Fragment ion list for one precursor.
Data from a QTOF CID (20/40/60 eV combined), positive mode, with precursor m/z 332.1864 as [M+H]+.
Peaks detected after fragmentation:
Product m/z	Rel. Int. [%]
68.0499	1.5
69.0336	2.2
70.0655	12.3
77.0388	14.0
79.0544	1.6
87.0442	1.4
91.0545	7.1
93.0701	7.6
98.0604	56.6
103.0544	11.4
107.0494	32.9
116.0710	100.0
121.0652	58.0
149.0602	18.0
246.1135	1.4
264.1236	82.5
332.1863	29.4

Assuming [M+H]+, what neutral mass results? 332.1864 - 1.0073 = 331.1791 Da.
Mass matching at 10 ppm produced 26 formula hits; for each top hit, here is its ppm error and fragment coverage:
C12H25N7O2S +0.2 ppm, 80%
C19H25NO4 +2.3 ppm, 100%
C13H26N5O3P +5.4 ppm, 80%
C12H22FN7O3 +7.0 ppm, 80%
The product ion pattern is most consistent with C19H25NO4 (mass error +2.3 ppm, RDBE 8).
Can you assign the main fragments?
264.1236 C14H18NO4+, loss of C5H8
149.0602 C9H9O2+, loss of C10H17NO2
121.0652 C8H9O+, loss of C11H17NO3
116.0710 C5H10NO2+, loss of C14H16O2
107.0494 C7H7O+, loss of C12H19NO3
98.0604 C5H8NO+, loss of C14H18O3
77.0388 C6H5+, loss of C13H21NO4; phenyl
Putative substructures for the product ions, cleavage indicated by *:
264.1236 *Oc1cccc(CCC(=O)N2CCC(C(=O)O)C2)c1
149.0602 *Oc1cccc(CCC(*)=O)c1
121.0652 *CCc1cccc(O*)c1
116.0710 *N1CCC(C(=O)O)C1
The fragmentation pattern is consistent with OC(=O)C1CCN(C(=O)CCc2cccc(OC3CCCC3)c2)C1, formula C19H25NO4.
